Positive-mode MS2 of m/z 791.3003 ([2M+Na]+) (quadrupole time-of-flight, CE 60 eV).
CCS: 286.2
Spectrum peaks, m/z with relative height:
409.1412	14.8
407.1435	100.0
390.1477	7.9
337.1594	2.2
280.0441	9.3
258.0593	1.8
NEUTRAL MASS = 384.1541
FORMULA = C18H28N2O3S2
RDBE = 6
GROUPS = amide, sulfonamide, thioether, benzene ring, piperidine
SMILES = O=S(=O)(NC(CCSC)C(=O)N1CCC(C)CC1)c1ccc(C)cc1
NAME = 4-methyl-N-[1-(4-methylpiperidin-1-yl)-4-(methylsulfanyl)-1-oxobutan-2-yl]benzene-1-sulfonamide
